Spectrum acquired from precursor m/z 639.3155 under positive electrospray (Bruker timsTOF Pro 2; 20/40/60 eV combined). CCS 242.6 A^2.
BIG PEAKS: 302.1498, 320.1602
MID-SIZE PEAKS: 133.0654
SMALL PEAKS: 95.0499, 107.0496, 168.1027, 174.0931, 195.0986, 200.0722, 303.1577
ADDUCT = [2M+H]+
FORMULA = C16H21N3O4
FRAGMENTS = 320.1602 C16H22N3O4+, 302.1498 C16H20N3O3+
GROUPS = alcohol; benzene ring
SMILES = OCc1cccc(OCc2cn(CC3(O)CCCOC3)nn2)c1
